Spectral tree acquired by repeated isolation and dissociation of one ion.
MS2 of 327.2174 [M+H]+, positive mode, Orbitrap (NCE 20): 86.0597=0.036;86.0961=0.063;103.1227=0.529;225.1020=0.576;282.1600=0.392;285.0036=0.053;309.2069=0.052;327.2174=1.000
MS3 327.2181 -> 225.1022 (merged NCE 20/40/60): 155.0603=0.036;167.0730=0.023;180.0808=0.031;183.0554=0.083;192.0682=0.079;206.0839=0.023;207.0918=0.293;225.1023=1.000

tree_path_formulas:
C19H27N4O+ -(C5H14N2)-> C14H13N2O+
- Neutral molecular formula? C19H26N4O
- Structure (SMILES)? CN(C)CCCNC(=O)c1ccccc1-c1n[nH]c2c1CCCC2
- Assigned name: N-(3-(dimethylamino)propyl)-2-(4,5,6,7-tetrahydro-2H-indazol-3-yl)benzamide
